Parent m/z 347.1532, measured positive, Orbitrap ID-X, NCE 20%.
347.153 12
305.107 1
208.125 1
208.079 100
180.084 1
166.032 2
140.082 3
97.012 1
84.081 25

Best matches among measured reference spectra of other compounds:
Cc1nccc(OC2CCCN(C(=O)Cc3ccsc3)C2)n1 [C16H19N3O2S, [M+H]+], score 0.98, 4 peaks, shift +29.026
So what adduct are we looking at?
[M+H]+
Possible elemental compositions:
C15H24FN2O4P (+0.4 ppm), C17H22N4O2S (-1.2 ppm), C11H21F3N4O5 (-1.4 ppm); 32 CHNOPSFCl formulas within 5 ppm
Suggest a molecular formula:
C17H22N4O2S
Fragment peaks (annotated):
208.079 C11H14NOS+, 140.082 C6H10N3O+, 84.081 C5H10N+
How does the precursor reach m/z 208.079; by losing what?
C6H9N3O
SMILES:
CN(C)c1nccnc1OC1CCCN(C(=O)Cc2cccs2)C1
